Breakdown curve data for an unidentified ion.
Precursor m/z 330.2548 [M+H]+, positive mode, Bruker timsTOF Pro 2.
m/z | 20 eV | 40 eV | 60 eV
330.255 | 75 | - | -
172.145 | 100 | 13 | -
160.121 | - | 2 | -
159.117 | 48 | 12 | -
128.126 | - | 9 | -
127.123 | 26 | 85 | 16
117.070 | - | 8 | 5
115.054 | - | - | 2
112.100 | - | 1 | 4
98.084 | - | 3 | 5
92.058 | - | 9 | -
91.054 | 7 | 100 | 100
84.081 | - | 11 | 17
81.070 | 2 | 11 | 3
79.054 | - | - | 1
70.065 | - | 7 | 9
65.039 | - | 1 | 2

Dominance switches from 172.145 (C8H18N3O+) to 91.054 (C7H7+) across the collision energy range.
Question: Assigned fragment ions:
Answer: 172.145 C8H18N3O+, 159.117 C12H15+, 127.123 C7H15N2+, 91.054 C7H7+, 84.081 C5H10N+, 81.070 C6H9+
Question: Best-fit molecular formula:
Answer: C20H31N3O
Question: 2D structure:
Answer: C1CCCC(NC(=O)C(C)N2CCN(C)CC2)(c2ccccc2)C1
Question: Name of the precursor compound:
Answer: 2-(4-methylpiperazin-1-yl)-N-(1-phenylcyclohexyl)propanamide
